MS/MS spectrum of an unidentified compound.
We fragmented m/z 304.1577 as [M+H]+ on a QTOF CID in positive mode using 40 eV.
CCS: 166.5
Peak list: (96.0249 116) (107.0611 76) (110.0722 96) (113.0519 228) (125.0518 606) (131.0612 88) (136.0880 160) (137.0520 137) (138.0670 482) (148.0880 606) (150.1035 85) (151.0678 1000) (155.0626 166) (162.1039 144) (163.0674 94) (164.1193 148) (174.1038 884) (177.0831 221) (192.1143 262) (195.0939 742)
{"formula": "C15H18FN5O", "smiles": "C1(CNc2ncccc2F)CCC(c2nc(C3CC3)n[nH]2)O1"}
